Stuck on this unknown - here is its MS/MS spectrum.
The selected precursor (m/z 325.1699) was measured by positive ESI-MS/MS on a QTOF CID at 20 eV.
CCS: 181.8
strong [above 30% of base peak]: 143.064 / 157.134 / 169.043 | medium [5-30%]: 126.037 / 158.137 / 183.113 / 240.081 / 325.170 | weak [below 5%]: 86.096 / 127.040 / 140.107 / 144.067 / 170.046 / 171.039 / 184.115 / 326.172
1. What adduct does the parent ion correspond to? [M+H]+
2. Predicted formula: C15H24N4O2S
3. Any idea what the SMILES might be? Cc1nc(CNC(=O)NCCC(=O)NC2CCCC2)sc1C
